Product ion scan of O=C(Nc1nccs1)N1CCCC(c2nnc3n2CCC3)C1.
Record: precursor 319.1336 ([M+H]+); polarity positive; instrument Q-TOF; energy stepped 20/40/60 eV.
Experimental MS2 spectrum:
193.145|100 (C10H17N4+)
164.119|36 (C9H14N3+)
126.996|20 (C4H3N2OS+)
136.087|17 (C7H10N3+)
124.087|6 (C6H10N3+)
319.134|4 (C14H19N6OS+)
CCS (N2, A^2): 172.1
